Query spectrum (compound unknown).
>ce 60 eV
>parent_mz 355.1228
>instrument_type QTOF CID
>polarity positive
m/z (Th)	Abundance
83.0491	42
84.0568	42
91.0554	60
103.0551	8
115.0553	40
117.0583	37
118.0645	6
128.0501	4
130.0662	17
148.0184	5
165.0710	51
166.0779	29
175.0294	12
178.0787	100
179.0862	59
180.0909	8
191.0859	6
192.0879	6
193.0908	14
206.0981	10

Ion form [M+H]+; neutral M computed as 355.1228 - 1.0073 = 354.1155.
Accurate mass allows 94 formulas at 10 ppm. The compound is C18H18N4O2S (+1.3 ppm, 12 rings plus double bonds).
Reading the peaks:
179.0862 C14H11+, loss of C4H8N4O2S
178.0787 C14H10+, loss of C4H9N4O2S
165.0710 C13H9+, loss of C5H10N4O2S
91.0554 C7H7+, loss of C11H12N4O2S; benzyl/tropylium
84.0568 C3H6N3+, loss of C15H13NO2S
Likely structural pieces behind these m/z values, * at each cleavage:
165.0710 *c1ccccc1C(*)c1ccccc1
84.0568 *c1cnnn1C
Identified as Cn1nncc1S(=O)(=O)N1Cc2ccccc2C(c2ccccc2)C1 (molecular formula C18H18N4O2S).
